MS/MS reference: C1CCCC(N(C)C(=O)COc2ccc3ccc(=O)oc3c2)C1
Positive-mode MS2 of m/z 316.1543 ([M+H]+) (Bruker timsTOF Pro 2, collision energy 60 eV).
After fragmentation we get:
(89.0388, 100.0)|(91.0545, 50.7)
(107.0495, 48.4)|(117.0340, 38.5)
(119.0496, 35.8)|(134.0366, 27.0)
(145.0293, 27.7)|(163.0399, 38.8)
